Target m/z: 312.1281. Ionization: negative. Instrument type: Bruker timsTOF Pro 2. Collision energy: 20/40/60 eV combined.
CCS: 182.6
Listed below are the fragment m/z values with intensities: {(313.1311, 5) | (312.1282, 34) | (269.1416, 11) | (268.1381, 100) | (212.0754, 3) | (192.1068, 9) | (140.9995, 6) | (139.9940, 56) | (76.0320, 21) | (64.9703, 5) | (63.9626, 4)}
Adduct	[M-H]-
Formula	C15H23NO4S
Fragments	268.1381 C14H22NO2S-, 192.1068 C8H18NO2S-, 139.9940 C6H4O2S-, 76.0320 C6H4-, 64.9703 HO2S-, 63.9626 O2S-
Neutral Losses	CO2 (carbon dioxide) to 268.1381
Smiles	CC(C)CN(CC(C)C)S(=O)(=O)c1ccc(C(=O)O)cc1
